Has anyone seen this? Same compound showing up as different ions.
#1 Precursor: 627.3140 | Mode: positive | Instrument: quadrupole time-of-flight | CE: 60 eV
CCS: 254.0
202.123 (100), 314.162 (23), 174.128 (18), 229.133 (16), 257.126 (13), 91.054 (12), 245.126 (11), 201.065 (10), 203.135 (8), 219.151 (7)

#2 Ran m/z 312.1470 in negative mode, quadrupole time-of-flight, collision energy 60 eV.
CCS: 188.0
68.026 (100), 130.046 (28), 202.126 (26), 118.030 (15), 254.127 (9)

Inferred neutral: 313.1534 from 627.3140 as [2M+H]+; 313.1543 from 312.1470 as [M-H]-
Candidate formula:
C16H19N5O2
Fragment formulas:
from the [2M+H]+ precursor, 314.162 C16H20N5O2+, 229.133 C14H17N2O+, 202.123 C13H16NO+, 174.128 C12H16N+, 91.054 C7H7+
What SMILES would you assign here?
O=C(NCc1ccc(C(=O)N2CCCCC2)cc1)c1c[nH]nn1
